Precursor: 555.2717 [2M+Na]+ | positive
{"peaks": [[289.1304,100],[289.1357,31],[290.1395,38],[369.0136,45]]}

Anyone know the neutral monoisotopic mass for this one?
266.1419
Give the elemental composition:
C17H18N2O
Exercise: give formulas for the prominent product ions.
289.1304 C17H18N2NaO+
Instrument:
Bruker timsTOF Pro 2
CE:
stepped 20/40/60 eV
Collision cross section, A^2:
235.1
